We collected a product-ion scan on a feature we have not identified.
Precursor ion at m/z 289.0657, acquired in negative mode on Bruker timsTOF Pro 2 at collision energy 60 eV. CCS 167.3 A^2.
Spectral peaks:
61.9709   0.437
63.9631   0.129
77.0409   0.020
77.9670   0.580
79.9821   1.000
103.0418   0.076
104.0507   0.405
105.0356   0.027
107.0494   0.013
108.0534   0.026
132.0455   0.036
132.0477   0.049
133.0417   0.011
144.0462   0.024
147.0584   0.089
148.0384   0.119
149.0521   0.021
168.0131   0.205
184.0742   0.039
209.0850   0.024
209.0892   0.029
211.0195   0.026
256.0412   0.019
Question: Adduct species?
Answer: [M-H]-
Question: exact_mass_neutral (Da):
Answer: 290.0725
Question: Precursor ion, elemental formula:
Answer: C14H13N2O3S-
Question: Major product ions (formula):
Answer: 79.9821 H2NO2S-, 77.9670 NO2S-, 61.9709 NOS-
Question: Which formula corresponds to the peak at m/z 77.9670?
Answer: NO2S-
Question: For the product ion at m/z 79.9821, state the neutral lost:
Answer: C14H11NO
Question: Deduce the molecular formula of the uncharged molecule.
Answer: C14H14N2O3S
Question: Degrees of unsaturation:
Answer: 9
Question: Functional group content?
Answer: amide; sulfonamide; benzene ring
Question: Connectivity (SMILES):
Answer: Cc1ccc(NC(=O)c2ccccc2)cc1S(N)(=O)=O
